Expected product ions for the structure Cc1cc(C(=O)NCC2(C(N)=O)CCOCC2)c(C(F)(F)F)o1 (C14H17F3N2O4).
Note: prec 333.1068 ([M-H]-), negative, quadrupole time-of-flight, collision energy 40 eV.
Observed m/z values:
68.9977 25
87.0057 80
89.0037 122 C6HO-
108.0491 23
109.0098 575 C6H2FO-
110.0616 91 C6H8NO-
126.0549 91 C6H8NO2-
128.0710 218 C6H10NO2-
129.0154 385 C6H3F2O-
149.0220 999 C6H4F3O-
183.0780 150 C8H11N2O3-
Collision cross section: 173.5
